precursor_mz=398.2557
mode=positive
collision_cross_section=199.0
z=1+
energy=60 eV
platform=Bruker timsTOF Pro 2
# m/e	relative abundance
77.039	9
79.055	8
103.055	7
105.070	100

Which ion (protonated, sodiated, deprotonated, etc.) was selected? [M+H]+
Which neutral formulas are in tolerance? C22H31N5O2 (+1.6 ppm), C19H35ClF3N3 (+3.2 ppm), C14H35N7O4S (+3.3 ppm); 35 CHNOPSFCl formulas within 10 ppm
Molecular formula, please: C22H31N5O2
Formula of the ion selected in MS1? C22H32N5O2+
Assigned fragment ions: 105.070 C8H9+, 79.055 C6H7+, 77.039 C6H5+
Which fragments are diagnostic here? 77.039 = phenyl
Double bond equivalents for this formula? 10
Functional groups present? tertiary amine, urea, benzene ring, piperidine
Canonical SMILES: Cc1noc(C2CCN(C(=O)NC3CCN(Cc4ccccc4C)CC3)CC2)n1
Compound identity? 4-(3-methyl-1,2,4-oxadiazol-5-yl)-N-{1-[(2-methylphenyl)methyl]piperidin-4-yl}piperidine-1-carboxamide
